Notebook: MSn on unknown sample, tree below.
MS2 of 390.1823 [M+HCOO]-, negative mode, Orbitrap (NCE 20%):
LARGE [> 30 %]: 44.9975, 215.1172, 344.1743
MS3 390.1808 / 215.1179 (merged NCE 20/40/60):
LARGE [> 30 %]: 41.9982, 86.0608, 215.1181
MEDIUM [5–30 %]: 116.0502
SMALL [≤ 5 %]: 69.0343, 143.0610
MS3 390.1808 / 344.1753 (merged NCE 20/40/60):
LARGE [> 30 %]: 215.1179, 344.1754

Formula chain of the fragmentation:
C23H24N3O3-, minus C10H9NO2 gives C13H15N2O-
C23H24N3O3-, minus CH2O2 gives C22H22N3O-
formula	C22H23N3O
smiles	CCCC(=O)N(Cc1cccc2[nH]ccc12)Cc1cccc2[nH]ccc12
